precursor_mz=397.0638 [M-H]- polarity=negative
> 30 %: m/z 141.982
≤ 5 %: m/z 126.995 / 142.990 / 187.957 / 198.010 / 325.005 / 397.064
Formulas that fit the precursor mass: C17H19ClN2O5S (+1.9 ppm), C11H15FN4O11 (-2.7 ppm), C15H10N8O6 (-3.1 ppm), C17H13F3N2O6 (-3.8 ppm), C18H12ClFN6O2 (+4.1 ppm); 118 CHNOPSFCl formulas within 5 ppm. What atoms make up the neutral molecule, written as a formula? C17H19ClN2O5S. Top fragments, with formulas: 126.995 C6H4ClO-. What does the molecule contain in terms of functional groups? amide, methoxy, sulfonamide, benzene ring, pyridine, aryl chloride. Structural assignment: c1c(Cl)ccc(OC(C)COC)c1S(=O)(=O)NC(=O)c1ccnc(C)c1. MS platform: Orbitrap ID-X. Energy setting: 45% (normalized).
